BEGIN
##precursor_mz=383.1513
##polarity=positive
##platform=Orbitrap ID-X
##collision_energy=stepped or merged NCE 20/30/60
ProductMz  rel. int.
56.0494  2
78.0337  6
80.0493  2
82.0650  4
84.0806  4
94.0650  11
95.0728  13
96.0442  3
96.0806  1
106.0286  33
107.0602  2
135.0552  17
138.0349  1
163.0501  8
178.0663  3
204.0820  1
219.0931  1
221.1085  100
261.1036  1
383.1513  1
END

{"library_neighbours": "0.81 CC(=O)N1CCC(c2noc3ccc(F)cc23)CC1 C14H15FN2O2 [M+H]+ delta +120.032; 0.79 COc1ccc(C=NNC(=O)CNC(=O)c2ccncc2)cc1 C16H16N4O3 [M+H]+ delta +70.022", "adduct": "[M+H]+", "candidate_formulas": "C20H19FN4O3 (-0.2 ppm), C19H26O6S (-2.6 ppm), C14H25Cl2FN6O (-2.8 ppm); 56 CHNOPSFCl formulas within 5 ppm", "formula": "C20H19FN4O3", "fragments": "221.1085 C12H14FN2O+; 163.0501 C8H7N2O2+; 135.0552 C7H7N2O+; 106.0286 C6H4NO+; 94.0650 C6H8N+; 84.0806 C5H10N+; 82.0650 C5H8N+; 78.0337 C5H4N+", "diagnostic_ions": "84.0806 = tetrahydropyridinium (piperidine type)", "smiles": "N1(C(=O)CNC(=O)c2cccnc2)CCC(c2noc3cc(F)ccc23)CC1"}
